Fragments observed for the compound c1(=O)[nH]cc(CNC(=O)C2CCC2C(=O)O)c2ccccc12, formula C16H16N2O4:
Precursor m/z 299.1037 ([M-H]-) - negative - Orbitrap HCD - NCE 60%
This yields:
MZ 41.0030 INT 5 "C2HO-"; MZ 41.9983 INT 71 "CNO-"; MZ 52.0190 INT 3 "C3H2N-"; MZ 67.0188 INT 5 "C4H3O-"; MZ 70.0297 INT 5 "C3H4NO-"; MZ 71.0137 INT 11 "C3H3O2-"; MZ 80.0505 INT 2 "C5H6N-"; MZ 81.0345 INT 91 "C5H5O-"; MZ 96.9932 INT 5 "C4HO3-"; MZ 98.0612 INT 28 "C5H8NO-"; MZ 124.0406 INT 11 "C6H6NO2-"; MZ 125.0246 INT 30 "C6H5O3-"; MZ 142.0511 INT 56 "C6H8NO3-"; MZ 143.0352 INT 100
